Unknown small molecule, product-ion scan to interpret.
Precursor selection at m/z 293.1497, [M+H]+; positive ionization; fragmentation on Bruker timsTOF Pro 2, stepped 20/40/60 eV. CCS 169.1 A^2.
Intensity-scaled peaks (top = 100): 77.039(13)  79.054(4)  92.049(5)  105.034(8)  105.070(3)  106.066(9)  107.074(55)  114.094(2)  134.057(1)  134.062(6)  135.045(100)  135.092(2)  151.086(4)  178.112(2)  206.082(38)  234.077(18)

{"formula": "C15H20N2O4", "smiles": "CCN(C)C(=O)C(C)NC(=O)Cc1ccc2c(c1)OCO2"}
